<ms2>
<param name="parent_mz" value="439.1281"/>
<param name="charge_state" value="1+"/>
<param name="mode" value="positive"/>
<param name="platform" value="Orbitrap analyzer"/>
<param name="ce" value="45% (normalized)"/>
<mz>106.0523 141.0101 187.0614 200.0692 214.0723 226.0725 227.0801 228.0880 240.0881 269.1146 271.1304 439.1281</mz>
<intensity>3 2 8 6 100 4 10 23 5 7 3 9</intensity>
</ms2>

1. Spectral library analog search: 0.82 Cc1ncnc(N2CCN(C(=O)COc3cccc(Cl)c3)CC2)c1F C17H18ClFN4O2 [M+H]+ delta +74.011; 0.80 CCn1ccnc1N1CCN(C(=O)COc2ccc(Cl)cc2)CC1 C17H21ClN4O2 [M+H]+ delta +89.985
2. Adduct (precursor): [M+H]+
3. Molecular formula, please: C21H19ClN6O3
4. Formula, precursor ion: C21H20ClN6O3+
5. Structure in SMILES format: O=C(COc1ccc(Cl)cc1)N1CCN(c2ccc3nnc(-c4ccco4)n3n2)CC1
